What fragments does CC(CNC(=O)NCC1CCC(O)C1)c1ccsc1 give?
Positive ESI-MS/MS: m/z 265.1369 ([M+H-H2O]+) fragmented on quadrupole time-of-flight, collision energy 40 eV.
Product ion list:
Intense: 97.012 / 125.044
Moderate: 79.054 / 81.069 / 98.099
Faint: 77.039 / 91.053 / 138.049 / 141.104
